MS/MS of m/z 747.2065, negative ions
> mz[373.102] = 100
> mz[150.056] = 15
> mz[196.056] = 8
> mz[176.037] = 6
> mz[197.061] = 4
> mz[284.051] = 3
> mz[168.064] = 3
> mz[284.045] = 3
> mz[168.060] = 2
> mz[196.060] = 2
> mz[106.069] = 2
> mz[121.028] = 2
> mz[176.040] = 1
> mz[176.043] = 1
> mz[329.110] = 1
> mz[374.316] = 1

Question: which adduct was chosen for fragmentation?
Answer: [2M-H]-
Question: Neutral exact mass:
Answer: 374.1078
Question: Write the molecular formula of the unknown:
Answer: C19H16F2N2O4
Question: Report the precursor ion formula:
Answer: C38H31F4N4O8-
Question: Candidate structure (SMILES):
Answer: O=C(O)c1ccc(CNC(=O)C2CCN(c3ccc(F)c(F)c3)C2=O)cc1
Question: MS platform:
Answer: Bruker timsTOF Pro 2
Question: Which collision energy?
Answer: stepped 20/40/60 eV
Question: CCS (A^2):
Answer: 257.1
